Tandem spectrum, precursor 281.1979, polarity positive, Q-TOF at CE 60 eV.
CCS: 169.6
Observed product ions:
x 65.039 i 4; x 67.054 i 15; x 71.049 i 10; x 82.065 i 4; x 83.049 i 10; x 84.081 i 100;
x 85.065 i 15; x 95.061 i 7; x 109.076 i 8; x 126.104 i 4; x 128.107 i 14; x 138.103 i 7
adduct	[M+H]+
neutral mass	280.1899
precursor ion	C14H25N4O2+
fragments	128.107 C7H14NO+, 85.065 C5H9O+, 84.081 C5H10N+, 83.049 C5H7O+, 67.054 C5H7+
formula	C14H24N4O2
rdbe	5
groups	amide, tertiary amine, pyrazole
smiles	Cc1nn(C)c(C)c1NC(=O)CN(C)CC1CCCO1
